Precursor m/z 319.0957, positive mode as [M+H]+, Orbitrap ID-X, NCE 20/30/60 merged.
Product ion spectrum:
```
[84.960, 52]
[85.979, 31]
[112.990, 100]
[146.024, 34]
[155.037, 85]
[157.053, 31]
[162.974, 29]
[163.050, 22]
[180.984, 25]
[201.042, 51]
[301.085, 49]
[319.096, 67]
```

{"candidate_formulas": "C15H15ClN4O2 (+0.2 ppm), C7H17Cl2FN8O (-0.7 ppm), C18H16F2OS (-1.8 ppm), C12H15F5O4 (-2.0 ppm); 36 CHNOPSFCl formulas within 5 ppm", "formula": "C15H15ClN4O2", "precursor_ion": "C15H16ClN4O2+", "neutral_losses": "H2O (water) to 301.085", "smiles": "CC(C)c1ncc(Cl)c(C(=O)Nc2ccc(C(N)=O)cc2)n1"}
